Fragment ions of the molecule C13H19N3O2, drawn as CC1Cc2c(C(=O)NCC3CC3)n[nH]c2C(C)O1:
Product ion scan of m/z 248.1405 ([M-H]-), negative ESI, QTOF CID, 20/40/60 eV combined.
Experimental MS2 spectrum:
strong (>30%): 107.061 [C6H7N2-] 204.114 [C11H14N3O-] 248.140 [C13H18N3O2-]
weak (<5%): 151.088 [C8H11N2O-]
Ion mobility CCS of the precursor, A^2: 175.5
